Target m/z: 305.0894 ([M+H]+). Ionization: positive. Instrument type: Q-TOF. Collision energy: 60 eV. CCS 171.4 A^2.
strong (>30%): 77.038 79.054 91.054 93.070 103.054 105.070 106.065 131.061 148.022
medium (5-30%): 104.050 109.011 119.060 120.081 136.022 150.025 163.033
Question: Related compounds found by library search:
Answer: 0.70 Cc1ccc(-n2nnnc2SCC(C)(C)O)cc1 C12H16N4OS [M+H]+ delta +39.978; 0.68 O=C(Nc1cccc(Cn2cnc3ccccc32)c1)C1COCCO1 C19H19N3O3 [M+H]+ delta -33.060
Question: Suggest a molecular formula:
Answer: C14H16N4S2
Question: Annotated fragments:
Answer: 120.081 C8H10N+; 106.065 C7H8N+; 105.070 C8H9+; 103.054 C8H7+; 93.070 C7H9+; 91.054 C7H7+; 79.054 C6H7+; 77.038 C6H5+
Question: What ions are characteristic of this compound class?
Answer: 91.054 = benzyl/tropylium; 77.038 = phenyl
Question: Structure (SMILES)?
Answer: CCc1ccc(Nc2nnc(SCCCC#N)s2)cc1
